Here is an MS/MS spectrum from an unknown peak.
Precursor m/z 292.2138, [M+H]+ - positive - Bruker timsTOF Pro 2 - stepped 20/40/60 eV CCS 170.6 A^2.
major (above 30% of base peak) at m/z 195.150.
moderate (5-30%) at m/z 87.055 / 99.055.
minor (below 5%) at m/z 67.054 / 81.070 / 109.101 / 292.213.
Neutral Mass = 291.2059
Fragments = 195.150 C11H19N2O+, 99.055 C4H7N2O+, 87.055 C3H7N2O+
Formula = C15H25N5O
Rdbe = 6
Groups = urea, pyrrolidine
Smiles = CCc1nncn1CCNC(=O)N1CCC2CCCCC21
